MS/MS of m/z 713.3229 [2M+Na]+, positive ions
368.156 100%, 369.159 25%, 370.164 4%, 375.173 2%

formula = C16H22F3N3O2
precursor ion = C32H44F6N6NaO4+
instrument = Bruker timsTOF Pro 2
collision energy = stepped 20/40/60 eV
ccs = 260.5
